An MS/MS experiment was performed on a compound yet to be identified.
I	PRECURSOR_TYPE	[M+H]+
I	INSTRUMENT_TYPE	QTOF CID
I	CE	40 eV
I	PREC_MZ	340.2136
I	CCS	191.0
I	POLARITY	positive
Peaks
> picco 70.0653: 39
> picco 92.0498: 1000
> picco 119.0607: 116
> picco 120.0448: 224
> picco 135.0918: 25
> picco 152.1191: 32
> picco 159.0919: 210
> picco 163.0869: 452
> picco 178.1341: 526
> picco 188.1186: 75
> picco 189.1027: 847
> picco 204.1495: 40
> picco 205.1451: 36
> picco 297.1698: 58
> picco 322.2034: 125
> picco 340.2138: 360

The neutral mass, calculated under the [M+H]+ assumption, is 340.2136 - 1.0073 = 339.2063 Da.
Note: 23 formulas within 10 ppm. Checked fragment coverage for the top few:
C19H25N5O +1.2 ppm, 98%
C16H26FN5O2 -2.2 ppm, 98%
C17H30N3O2P -3.7 ppm, 94%
C16H29N5OS -8.7 ppm, 95%
Tied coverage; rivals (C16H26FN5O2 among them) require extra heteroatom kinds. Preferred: C19H25N5O, +1.2 ppm, RDBE 10.
Explained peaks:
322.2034 C19H24N5+, loss of water (H2O)
189.1027 C11H13N2O+, loss of C8H13N3
178.1341 C10H16N3+, loss of C9H10N2O
163.0869 C9H11N2O+, loss of C10H15N3
159.0919 C10H11N2+, loss of C9H15N3O
120.0448 C7H6NO+, loss of C12H20N4
92.0498 C6H6N+, loss of C13H20N4O
Product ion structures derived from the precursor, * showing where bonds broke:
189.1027 *CCN(CC*)C(=O)c1cccc(C)n1
120.0448 *C(=O)c1cccc(C)n1
92.0498 *c1cccc(C)n1
Taken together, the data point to Cc1cccc(C(=O)N2CCN(c3cc(C)nc(C(C)C)n3)CC2)n1 (C19H25N5O).
